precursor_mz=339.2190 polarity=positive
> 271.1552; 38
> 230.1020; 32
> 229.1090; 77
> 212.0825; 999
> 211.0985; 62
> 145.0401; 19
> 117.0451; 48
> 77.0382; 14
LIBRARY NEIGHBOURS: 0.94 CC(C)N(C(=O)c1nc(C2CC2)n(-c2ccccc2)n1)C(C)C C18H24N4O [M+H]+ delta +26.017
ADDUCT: [M+H]+
CANDIDATE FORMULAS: C10H27FN10S (-2.3 ppm), C20H26N4O (+3.1 ppm), C18H36Cl2O (-7.7 ppm), C14H31ClN4O3 (+9.6 ppm); 23 CHNOPSFCl formulas within 10 ppm
FORMULA: C20H26N4O
FRAGMENTS: 271.1552 C15H19N4O+, 229.1090 C12H13N4O+, 212.0825 C12H10N3O+, 211.0985 C12H11N4+
SMILES: CC1CC1CN(C(=O)c1nc(C2CC2)n(-c2ccccc2)n1)C(C)C
INSTRUMENT: Bruker timsTOF Pro 2
COLLISION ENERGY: 40 eV
CCS: 188.7
